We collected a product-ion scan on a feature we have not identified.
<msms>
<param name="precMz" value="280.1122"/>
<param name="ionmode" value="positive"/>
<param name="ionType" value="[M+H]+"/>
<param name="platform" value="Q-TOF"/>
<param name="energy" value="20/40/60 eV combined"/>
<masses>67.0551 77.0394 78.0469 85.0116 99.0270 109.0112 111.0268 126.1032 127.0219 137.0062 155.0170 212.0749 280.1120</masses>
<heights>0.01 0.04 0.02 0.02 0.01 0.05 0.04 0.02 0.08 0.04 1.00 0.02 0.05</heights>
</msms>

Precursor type [M+H]+; M(neutral) = 280.1122 - 1.0073 = 279.1049 Da.
Candidates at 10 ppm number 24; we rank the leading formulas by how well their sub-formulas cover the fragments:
C13H17N3O2S +2.8 ppm, 95%
C11H22NO3PS -3.1 ppm, 93%
C10H18FN3O3S -1.3 ppm, 92%
C11H11F2N7 +1.9 ppm, 78%
C18H14FNO -3.7 ppm, 75%
Best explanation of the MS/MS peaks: C13H17N3O2S (+2.8 ppm, RDBE 7).
Fragment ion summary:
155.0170 C7H7O2S+, loss of C6H11N3
137.0062 C7H5OS+, loss of C6H13N3O
127.0219 C6H7OS+, loss of C7H11N3O
111.0268 C6H7S+, loss of C7H11N3O2
109.0112 C6H5S+, loss of C7H13N3O2
Candidate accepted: Cc1sc(C(=O)O)cc1CN(C)CCn1cccn1, C13H17N3O2S.
